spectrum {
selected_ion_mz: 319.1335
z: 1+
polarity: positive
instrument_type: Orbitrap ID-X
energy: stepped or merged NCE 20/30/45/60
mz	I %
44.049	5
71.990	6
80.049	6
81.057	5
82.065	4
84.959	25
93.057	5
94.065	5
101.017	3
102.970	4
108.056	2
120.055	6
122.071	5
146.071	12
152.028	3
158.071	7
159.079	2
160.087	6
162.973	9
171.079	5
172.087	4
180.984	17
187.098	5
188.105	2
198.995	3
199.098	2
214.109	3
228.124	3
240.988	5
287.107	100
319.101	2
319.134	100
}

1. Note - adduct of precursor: [M+H]+
2. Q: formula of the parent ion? C14H19N6OS+
3. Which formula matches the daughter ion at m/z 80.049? C5H6N+
4. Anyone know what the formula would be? C14H18N6OS
5. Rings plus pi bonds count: 9
6. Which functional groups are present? methoxy, aniline nitrogen, pyrrolidine
7. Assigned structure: c1cncc(N2CC3CN(c4nc(COC)ns4)CC3C2)n1
